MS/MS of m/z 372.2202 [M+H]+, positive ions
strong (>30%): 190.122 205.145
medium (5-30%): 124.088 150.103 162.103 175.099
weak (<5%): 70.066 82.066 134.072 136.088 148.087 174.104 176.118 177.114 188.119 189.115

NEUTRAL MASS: 371.2121
CANDIDATE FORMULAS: C14H34ClN5O2S (+2.0 ppm), C20H26FN5O (+2.1 ppm), C12H30FN7O3S (+3.9 ppm), C15H26F5N5 (+5.6 ppm); 40 CHNOPSFCl formulas within 10 ppm
FORMULA: C20H26FN5O
FRAGMENTS: 205.145 C11H17N4+, 177.114 C9H13N4+, 82.066 C5H8N+
SMILES: CN(Cc1ccccc1F)C(=O)CN1CCN(c2cc(C3CC3)n[nH]2)CC1
NAME: 2-[4-(3-cyclopropyl-1H-pyrazol-5-yl)piperazin-1-yl]-N-[(2-fluorophenyl)methyl]-N-methylacetamide
INSTRUMENT: Bruker timsTOF Pro 2
COLLISION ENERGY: 40 eV
CCS: 197.7
